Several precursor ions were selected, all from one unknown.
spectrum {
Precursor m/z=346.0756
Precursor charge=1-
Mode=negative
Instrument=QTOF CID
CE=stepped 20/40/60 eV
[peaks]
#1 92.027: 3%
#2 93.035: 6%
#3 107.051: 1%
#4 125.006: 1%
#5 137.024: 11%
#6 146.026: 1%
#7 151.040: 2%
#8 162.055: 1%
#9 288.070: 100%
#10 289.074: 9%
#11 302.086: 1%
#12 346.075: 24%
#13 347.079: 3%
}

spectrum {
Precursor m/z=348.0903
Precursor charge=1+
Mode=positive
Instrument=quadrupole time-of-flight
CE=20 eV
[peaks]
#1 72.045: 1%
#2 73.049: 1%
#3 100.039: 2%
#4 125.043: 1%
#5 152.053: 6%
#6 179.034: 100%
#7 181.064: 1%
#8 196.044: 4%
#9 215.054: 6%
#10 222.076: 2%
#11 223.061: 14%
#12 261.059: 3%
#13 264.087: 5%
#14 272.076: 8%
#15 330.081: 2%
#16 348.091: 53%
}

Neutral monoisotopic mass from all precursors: 347.0829 from 346.0756 as [M-H]-; 347.0830 from 348.0903 as [M+H]+.
Question: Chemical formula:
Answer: C17H17NO5S
Question: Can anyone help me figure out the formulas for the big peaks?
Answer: from the [M+H]+ precursor, 272.076 C15H14NO2S+, 264.087 C13H14NO5+, 223.061 C11H11O5+, 179.034 C9H7O4+, 152.053 C8H10NS+
Question: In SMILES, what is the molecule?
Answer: O=C(O)COc1cccc(C(=O)N2CCOC(c3ccsc3)C2)c1
